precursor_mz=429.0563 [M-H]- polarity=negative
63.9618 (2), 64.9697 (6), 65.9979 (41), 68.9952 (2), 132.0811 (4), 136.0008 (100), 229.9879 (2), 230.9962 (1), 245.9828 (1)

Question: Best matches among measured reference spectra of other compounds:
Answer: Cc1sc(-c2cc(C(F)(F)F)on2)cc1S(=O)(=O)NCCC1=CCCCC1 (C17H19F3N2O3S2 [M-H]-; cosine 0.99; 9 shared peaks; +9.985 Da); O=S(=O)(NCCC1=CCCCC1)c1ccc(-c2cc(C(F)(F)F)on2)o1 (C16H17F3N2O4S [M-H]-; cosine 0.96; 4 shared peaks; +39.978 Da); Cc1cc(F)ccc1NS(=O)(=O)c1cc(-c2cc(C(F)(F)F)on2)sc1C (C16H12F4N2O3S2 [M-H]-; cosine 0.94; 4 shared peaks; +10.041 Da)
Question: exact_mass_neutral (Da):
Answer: 430.0633
Question: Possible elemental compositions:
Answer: C18H17F3N2O3S2 (+0.7 ppm), C12H13F2N10O2PS (-3.2 ppm), C26H11ClN4O (+3.3 ppm); 171 CHNOPSFCl formulas within 5 ppm
Question: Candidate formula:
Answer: C18H17F3N2O3S2
Question: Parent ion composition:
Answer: C18H16F3N2O3S2-
Question: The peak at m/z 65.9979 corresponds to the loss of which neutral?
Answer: C15H16F3NO2S2
Question: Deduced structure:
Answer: Cc1sc(-c2cc(C(F)(F)F)on2)cc1S(=O)(=O)NCC(C)c1ccccc1
Question: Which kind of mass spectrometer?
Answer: Orbitrap ID-X
Question: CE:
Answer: NCE 60%
